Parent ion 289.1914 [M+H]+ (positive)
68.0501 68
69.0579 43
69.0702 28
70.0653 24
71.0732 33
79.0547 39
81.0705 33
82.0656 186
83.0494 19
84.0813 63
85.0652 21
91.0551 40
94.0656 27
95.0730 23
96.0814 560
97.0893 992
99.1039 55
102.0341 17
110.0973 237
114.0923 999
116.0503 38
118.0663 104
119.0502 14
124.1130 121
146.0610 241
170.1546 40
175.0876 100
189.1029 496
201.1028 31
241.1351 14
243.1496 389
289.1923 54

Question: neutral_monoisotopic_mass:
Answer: 288.1838
Question: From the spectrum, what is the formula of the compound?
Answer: C17H24N2O2
Question: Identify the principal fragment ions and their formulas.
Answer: 243.1496 C15H19N2O+, 189.1029 C11H13N2O+, 114.0923 C6H12NO+, 97.0893 C6H11N+, 96.0814 C6H10N+
Question: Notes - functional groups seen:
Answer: tertiary amine, nitrile, benzene ring, piperidine
Question: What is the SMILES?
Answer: CCOCC1CCN(CCOc2cccc(C#N)c2)CC1
Question: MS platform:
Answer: Bruker timsTOF Pro 2
Question: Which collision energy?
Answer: 40 eV
Question: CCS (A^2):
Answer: 173.7
